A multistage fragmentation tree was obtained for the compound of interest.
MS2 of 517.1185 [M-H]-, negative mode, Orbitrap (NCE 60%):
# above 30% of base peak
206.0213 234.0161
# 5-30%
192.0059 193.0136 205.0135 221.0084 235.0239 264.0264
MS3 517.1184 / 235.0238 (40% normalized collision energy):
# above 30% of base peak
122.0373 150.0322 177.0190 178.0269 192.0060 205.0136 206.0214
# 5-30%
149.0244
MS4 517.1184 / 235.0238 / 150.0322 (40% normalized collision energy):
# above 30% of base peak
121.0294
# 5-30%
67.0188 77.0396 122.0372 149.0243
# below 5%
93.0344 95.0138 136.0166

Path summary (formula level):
C21H25O15-, minus C10H18O9 gives C11H7O6-, minus C3HO3 gives C8H6O3-
Neutral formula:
C21H26O15
Any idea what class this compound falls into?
Coumarin glycosides
What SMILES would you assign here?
O=c1ccc2c(O)c(C3OC(CO)C(O)C(O)C3O)c(O)c(OC3OC(CO)C(O)C(O)C3O)c2o1
